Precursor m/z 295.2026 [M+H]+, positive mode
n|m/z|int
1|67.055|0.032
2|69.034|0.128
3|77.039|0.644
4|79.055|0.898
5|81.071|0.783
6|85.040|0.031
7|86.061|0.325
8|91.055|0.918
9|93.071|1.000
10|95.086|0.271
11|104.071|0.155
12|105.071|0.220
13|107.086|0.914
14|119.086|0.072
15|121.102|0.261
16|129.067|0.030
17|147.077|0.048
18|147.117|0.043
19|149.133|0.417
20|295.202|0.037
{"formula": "C16H26N2O3", "name": "rac-1-[(adamantan-2-yl)methyl]-3-[(3R,4S)-4-hydroxyoxolan-3-yl]urea", "smiles": "O=C(NCC1C2CC3CC(C2)CC1C3)NC1COCC1O", "instrument": "Bruker timsTOF Pro 2", "collision_energy": "60 eV", "ccs": "177.0"}
